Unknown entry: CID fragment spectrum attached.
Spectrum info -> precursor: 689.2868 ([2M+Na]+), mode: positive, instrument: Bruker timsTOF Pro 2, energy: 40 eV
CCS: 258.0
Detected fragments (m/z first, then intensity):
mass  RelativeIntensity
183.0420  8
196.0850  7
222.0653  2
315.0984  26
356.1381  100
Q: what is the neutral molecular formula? C20H19N3O2
In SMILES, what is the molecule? C=CCOc1ccccc1C(=O)Nc1nn(-c2ccccc2)cc1C
